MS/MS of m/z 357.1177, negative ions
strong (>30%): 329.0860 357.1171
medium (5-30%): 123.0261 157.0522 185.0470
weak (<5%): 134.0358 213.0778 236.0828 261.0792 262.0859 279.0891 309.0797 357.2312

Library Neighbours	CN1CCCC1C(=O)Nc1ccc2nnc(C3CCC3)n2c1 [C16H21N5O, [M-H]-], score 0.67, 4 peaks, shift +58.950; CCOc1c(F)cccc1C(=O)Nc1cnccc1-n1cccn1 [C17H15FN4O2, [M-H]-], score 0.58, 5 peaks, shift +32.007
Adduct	[M-H]-
Neutral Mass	358.1241
Formula	C18H16F2N4O2
Groups	amide, benzene ring, pyridine
Smiles	O=C(Nc1ccc2nnc(C3CCC3)n2c1)c1cccc(OC(F)F)c1
Instrument	Bruker timsTOF Pro 2
Collision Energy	stepped 20/40/60 eV
Ccs	188.8
